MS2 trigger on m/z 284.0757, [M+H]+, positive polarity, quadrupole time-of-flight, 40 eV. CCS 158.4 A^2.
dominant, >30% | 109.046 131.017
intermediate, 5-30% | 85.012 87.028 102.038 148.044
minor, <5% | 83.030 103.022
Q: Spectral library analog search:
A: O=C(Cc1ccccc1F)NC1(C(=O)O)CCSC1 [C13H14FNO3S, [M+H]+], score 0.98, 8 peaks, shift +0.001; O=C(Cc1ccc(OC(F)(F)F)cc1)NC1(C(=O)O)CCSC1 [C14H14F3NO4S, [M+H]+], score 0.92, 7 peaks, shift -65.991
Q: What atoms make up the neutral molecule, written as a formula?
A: C13H14FNO3S
Q: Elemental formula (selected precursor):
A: C13H15FNO3S+
Q: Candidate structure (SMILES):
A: C1CC(NC(=O)Cc2ccc(F)cc2)(C(=O)O)CS1
